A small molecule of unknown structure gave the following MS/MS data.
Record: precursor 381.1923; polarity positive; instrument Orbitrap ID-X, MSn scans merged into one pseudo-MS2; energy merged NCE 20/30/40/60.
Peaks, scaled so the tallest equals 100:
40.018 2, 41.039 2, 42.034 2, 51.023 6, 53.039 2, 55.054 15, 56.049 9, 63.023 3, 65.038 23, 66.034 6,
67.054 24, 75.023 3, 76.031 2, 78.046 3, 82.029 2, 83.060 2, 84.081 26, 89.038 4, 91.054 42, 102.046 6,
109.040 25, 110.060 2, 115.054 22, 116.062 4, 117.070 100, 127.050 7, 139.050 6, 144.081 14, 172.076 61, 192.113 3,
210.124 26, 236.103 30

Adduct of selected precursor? [M+H]+. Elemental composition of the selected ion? C21H25N4O3+. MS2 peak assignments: 236.103 C11H14N3O3+; 172.076 C11H10NO+; 84.081 C5H10N+. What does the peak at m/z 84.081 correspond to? C5H10N+. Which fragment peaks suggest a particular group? 84.081 = tetrahydropyridinium (piperidine type). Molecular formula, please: C21H24N4O3. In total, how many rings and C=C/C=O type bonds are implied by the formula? 12. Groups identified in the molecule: carboxylic acid, amide, benzene ring, indole, piperidine, pyrazole. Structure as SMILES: Cc1cc(C)c2cc(C(=O)N3CCC(n4ncc(C(=O)O)c4C)CC3)[nH]c2c1.
